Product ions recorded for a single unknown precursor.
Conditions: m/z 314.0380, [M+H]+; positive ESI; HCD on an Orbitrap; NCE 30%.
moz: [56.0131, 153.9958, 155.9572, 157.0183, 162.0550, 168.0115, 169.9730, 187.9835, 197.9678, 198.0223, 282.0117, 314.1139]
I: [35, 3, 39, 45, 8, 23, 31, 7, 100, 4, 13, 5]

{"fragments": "197.9678 C7H4NO2S2+, 169.9730 C6H4NOS2+, 168.0115 C7H6NO2S+, 157.0183 C4H5N4OS+, 56.0131 C2H2NO+", "formula": "C10H11N5O3S2", "name": "methyl 3-({[(1-methyl-1H-tetraazol-5-yl)sulfanyl]acetyl}amino)-2-thiophenecarboxylate", "smiles": "COC(=O)c1sccc1NC(=O)CSc1nnnn1C"}
